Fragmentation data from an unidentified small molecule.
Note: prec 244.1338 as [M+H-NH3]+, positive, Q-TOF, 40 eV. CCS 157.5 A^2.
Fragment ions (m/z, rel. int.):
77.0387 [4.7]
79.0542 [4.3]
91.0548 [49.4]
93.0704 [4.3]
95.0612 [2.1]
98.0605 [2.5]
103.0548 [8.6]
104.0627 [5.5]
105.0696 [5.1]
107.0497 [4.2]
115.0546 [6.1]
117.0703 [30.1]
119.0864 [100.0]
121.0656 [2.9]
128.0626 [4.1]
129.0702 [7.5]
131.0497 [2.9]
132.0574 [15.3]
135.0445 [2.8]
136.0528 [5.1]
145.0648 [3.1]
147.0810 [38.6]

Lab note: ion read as [M+H-NH3]+, so M = 244.1338 + 16.0193 = 260.1531 Da.
10 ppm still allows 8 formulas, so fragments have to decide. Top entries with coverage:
C8H20N8S -0.3 ppm, 30%
C12H21FN2O3 -2.1 ppm, 61%
C15H20N2O2 +2.3 ppm, 99%
C10H21ClN6 +5.6 ppm, 78%
C8H17FN8O +8.2 ppm, 97%
Equal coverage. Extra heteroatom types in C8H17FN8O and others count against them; C15H20N2O2 stands (+2.3 ppm, RDBE 7).
The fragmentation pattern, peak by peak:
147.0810 C10H11O+, loss of C5H7NO
132.0574 C9H8O+, loss of C6H10NO
119.0864 C9H11+, loss of C6H7NO2
117.0703 C9H9+, loss of C6H9NO2
91.0548 C7H7+, loss of C8H11NO2; benzyl/tropylium
Proposed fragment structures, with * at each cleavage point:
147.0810 *C1COc2cccc(C)c2C1
132.0574 *c1cccc2c1CC(*)CO2
91.0548 *c1cccc(C)c1*
The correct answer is (1r,3r)-3-amino-N-(5-methyl-3,4-dihydro-2H-1-benzopyran-3-yl)cyclobutane-1-carboxamide, C15H20N2O2, SMILES Cc1cccc2c1CC(NC(=O)C1CC(N)C1)CO2.
